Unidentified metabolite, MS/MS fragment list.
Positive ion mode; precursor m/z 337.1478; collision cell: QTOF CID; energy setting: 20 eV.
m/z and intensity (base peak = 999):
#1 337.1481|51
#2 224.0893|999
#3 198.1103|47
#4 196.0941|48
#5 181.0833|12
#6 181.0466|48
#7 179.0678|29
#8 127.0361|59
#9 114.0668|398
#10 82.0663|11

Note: [M+H]+ assumed; M = 337.1478 - 1.0073 = 336.1405 Da.
Candidate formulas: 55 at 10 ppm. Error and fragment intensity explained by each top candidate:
C9H18F2N10S +0.2 ppm, 100%
C11H16N10O3 -0.5 ppm, 100%
C16H18F2N4O2 +2.2 ppm, 100%
No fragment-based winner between C16H18F2N4O2 and C11H16N10O3; C16H18F2N4O2 is assigned (+2.2 ppm, RDBE 9).
Major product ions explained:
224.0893 C12H12F2NO+, loss of C4H7N3O
196.0941 C11H12F2N+, loss of C5H7N3O2
181.0466 C10H7F2O+, loss of C6H12N4O
127.0361 C7H5F2+, loss of C9H14N4O2
114.0668 C4H8N3O+, loss of C12H11F2NO
Likely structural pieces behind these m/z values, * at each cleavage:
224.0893 *C(=O)N1CCCCC1c1ccc(F)cc1F
196.0941 *N1CCCCC1c1ccc(F)cc1F
127.0361 *C(*)c1ccc(F)cc1F
114.0668 *NCc1noc(C)n1
These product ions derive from Cc1nc(CNC(=O)N2CCCCC2c2ccc(F)cc2F)no1, molecular formula C16H18F2N4O2.
